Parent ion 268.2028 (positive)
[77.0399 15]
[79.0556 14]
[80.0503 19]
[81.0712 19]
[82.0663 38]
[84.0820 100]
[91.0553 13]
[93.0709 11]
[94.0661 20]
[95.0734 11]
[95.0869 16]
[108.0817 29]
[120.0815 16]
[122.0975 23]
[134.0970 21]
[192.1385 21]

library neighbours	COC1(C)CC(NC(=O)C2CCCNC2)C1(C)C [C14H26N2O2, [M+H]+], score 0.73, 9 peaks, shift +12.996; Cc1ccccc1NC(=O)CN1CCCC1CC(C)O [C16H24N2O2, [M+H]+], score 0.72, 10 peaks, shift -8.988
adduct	[M+H]+
formula	C14H25N3O2
precursor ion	C14H26N3O2+
fragments	134.0970 C9H12N+, 122.0975 C8H12N+, 108.0817 C7H10N+, 84.0820 C5H10N+, 82.0663 C5H8N+
diagnostic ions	84.0820 = tetrahydropyridinium (piperidine type)
smiles	CN1CCCC(N2CCC(CCC(N)=O)CC2)C1=O
instrument	Bruker timsTOF Pro 2
collision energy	60 eV
